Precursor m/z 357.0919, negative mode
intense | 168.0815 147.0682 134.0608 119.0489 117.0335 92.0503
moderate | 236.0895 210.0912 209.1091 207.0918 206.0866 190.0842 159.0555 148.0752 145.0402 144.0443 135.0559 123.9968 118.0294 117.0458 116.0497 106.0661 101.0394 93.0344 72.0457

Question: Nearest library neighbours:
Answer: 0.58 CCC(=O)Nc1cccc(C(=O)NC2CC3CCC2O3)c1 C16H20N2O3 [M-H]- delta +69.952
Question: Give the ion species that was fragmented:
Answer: [M-H]-
Question: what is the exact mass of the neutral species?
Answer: 358.0987
Question: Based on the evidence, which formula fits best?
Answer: C18H18N2O4S
Question: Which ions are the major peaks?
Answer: 134.0608 C8H8NO-, 119.0489 C8H7O-, 92.0503 C6H6N-
Question: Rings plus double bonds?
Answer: 11
Question: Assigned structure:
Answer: CCC(=O)Nc1cccc(C(=O)NC2CS(=O)(=O)c3ccccc32)c1
Question: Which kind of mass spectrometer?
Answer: Bruker timsTOF Pro 2
Question: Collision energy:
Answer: 60 eV
Question: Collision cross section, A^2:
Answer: 194.6
